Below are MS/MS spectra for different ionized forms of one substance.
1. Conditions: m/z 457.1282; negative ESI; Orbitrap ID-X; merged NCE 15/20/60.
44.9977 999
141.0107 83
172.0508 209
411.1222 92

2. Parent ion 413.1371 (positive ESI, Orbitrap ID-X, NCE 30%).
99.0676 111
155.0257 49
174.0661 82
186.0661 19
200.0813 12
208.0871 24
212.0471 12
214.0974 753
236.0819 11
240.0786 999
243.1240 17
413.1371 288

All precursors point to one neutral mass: 412.1300 from 457.1282 as [M+HCOO]-, 412.1298 from 413.1371 as [M+H]+.
{"formula": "C21H21ClN4O3", "fragments": "from the [M+HCOO]- precursor, 411.1222 C21H20ClN4O3-, 172.0508 C9H6N3O-, 141.0107 C7H6ClO-", "smiles": "Cc1cc(OCC(=O)NCCCn2nc(-c3ccncc3)ccc2=O)ccc1Cl"}
